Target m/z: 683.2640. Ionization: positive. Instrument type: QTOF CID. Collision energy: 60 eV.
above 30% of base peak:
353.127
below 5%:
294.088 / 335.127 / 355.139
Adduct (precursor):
[2M+Na]+
State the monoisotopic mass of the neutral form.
330.1380
Which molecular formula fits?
C18H19FN2O3
Report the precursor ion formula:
C36H38F2N4NaO6+
